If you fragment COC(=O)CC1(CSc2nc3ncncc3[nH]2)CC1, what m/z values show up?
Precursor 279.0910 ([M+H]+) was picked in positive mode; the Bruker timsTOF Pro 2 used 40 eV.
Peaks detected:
153.024 999 C5H5N4S+
126.013 67
95.049 31 C6H7O+
85.066 86 C5H9O+
CCS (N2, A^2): 162.6
